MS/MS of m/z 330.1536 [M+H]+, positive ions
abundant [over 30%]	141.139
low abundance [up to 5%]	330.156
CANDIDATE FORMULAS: C14H18F3N5O (-0.1 ppm), C16H24FNO3S (+0.7 ppm), C11H28ClN5S2 (-3.5 ppm), C10H25FN5O2PS (+3.8 ppm), C11H19N7O5 (+4.7 ppm); 21 CHNOPSFCl formulas within 5 ppm
FORMULA: C14H18F3N5O
RDBE: 7
SMILES: O=C(Nc1cc(C(F)(F)F)ncn1)N1CCN(C2CCC2)CC1
INSTRUMENT: Orbitrap ID-X
COLLISION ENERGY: 15% (normalized)
